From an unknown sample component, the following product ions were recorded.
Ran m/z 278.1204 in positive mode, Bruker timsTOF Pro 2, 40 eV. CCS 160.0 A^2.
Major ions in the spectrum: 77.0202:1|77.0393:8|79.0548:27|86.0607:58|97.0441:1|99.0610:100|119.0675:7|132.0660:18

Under [M+H]+, neutral M equals 278.1204 - 1.0073 = 277.1131 Da.
Mass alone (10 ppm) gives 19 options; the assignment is C12H17F2NO4, error +2.0 ppm, RDBE 4.
Explaining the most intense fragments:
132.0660 C5H10NO3+, loss of C7H8F2O
119.0675 C6H9F2+, loss of C6H9NO4
99.0610 C6H8F+, loss of C6H10FNO4
86.0607 C4H8NO+, loss of C8H10F2O3
79.0548 C6H7+, loss of C6H11F2NO4
Annotated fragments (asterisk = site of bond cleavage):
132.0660 *N1CCOCC1C(=O)O
119.0675 *C1CCC(F)(F)CC1
86.0607 *C1COCCN1*
So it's O=C(O)C1COCCN1C(=O)C1CCC(F)(F)CC1, which fits C12H17F2NO4.
